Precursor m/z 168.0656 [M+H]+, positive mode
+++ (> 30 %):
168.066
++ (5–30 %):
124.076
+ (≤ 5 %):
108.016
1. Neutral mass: 167.0582
2. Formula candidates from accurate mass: C8H9NO3 (+0.5 ppm), C6H11F2NS (+1.8 ppm)
3. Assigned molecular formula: C8H9NO3
4. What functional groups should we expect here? carboxylic acid
5. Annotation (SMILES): Cc1nc(C2CC2)oc1C(=O)O
6. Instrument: Orbitrap ID-X
7. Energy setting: NCE 20
